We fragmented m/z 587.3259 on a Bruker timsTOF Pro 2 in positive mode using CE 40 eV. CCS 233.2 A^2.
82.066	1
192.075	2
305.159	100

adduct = [2M+Na]+
neutral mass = 282.1692
formula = C13H22N4O3
fragments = 305.159 C13H22N4NaO3+
smiles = n1c(NC(=O)C2CC(OC)CN2C)ccn1CCOC
